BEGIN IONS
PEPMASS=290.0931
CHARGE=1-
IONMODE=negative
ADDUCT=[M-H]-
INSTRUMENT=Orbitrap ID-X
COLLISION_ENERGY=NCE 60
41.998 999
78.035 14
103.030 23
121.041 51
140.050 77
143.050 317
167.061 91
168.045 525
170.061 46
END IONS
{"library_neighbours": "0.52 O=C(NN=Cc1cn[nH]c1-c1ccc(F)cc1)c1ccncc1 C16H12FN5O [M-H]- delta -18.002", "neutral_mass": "291.1008", "candidate_formulas": "C9H14F5N3O2 (-0.8 ppm), C17H13N3O2 (-1.4 ppm), C12H13F4N3O (+3.1 ppm), C11H18ClF4NO (-3.2 ppm); 17 CHNOPSFCl formulas within 5 ppm", "formula": "C17H13N3O2", "fragments": "168.045 C11H6NO-; 167.061 C11H7N2-; 143.050 C10H7O-; 140.050 C10H6N-; 41.998 CNO-", "rdbe": "13", "class": "Naphthols and derivatives", "smiles": "O=C(NN=Cc1c(O)ccc2ccccc12)c1ccncc1"}
